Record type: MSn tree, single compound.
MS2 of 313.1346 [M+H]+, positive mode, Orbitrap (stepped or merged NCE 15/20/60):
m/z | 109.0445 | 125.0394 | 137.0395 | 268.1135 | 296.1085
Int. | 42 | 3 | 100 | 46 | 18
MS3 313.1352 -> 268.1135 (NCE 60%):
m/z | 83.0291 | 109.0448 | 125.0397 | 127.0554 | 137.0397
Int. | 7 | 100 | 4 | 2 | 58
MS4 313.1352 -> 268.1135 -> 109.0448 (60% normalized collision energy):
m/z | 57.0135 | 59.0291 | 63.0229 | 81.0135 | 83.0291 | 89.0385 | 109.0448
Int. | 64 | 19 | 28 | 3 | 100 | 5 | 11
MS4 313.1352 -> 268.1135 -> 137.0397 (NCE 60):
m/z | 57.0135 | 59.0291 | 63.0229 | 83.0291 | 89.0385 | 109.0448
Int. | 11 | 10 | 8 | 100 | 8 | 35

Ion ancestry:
C18H18FN2O2+ -(CH3NO)-> C17H15FNO+ -(C10H9NO)-> C7H6F+
C18H18FN2O2+ -(CH3NO)-> C17H15FNO+ -(C9H9N)-> C8H6FO+
FORMULA	C18H17FN2O2
SMILES	Cc1cc(F)ccc1C(=O)N1Cc2ccccc2CC1C(N)=O
